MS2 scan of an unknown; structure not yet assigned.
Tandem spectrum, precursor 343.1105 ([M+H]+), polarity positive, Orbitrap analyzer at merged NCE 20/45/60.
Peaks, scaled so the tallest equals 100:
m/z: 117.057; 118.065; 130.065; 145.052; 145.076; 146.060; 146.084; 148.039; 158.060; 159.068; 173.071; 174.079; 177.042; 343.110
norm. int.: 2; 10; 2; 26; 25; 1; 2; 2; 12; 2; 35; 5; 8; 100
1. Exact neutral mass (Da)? 342.1038
2. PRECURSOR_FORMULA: C18H19N2O3S+
3. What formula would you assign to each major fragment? 174.079 C10H10N2O+, 173.071 C10H9N2O+, 158.060 C10H8NO+, 145.076 C9H9N2+, 145.052 C9H7NO+, 118.065 C8H8N+
4. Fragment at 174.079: C10H10N2O+
5. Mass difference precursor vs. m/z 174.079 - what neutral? C8H9O2S
6. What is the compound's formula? C18H18N2O3S
7. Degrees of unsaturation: 11
8. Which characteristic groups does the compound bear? sulfonamide; benzene ring; pyridine; furan
9. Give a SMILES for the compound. c1ccoc1-c1ccc(CNS(=O)(=O)c2cc(C)ccc2C)cn1
